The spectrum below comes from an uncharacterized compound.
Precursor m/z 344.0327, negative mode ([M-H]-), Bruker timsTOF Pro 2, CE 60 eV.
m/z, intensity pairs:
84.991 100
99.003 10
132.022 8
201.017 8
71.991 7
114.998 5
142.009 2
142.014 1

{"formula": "C13H10F3N3O3S", "smiles": "NC(=O)c1csc(NC(=O)Cc2ccc(OC(F)(F)F)cc2)n1"}
